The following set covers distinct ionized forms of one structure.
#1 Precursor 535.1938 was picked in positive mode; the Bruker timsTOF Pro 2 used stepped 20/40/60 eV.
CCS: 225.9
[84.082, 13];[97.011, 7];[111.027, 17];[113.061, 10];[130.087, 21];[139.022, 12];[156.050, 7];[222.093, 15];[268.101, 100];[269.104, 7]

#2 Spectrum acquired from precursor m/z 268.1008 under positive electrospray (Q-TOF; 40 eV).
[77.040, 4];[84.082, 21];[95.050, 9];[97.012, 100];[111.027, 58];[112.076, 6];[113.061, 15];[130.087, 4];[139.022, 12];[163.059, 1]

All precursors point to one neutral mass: 267.0933 from 535.1938 as [2M+H]+; 267.0935 from 268.1008 as [M+H]+.
{"formula": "C13H17NO3S", "fragments": "from the [2M+H]+ precursor, 268.101 C13H18NO3S+, 139.022 C7H7OS+, 130.087 C6H12NO2+, 111.027 C6H7S+, 84.082 C5H10N+", "smiles": "CC(NC(=O)CCc1ccsc1)(C(=O)O)C1CC1", "name": "2-cyclopropyl-2-[3-(thiophen-3-yl)propanamido]propanoic acid"}
